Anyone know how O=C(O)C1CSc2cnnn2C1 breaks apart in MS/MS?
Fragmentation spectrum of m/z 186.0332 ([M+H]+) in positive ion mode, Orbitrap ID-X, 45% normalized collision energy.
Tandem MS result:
- strong [above 30% of base peak]: 44.9792 / 58.9948 / 85.0104 / 86.0057 / 102.0118 / 113.0054 / 186.0331
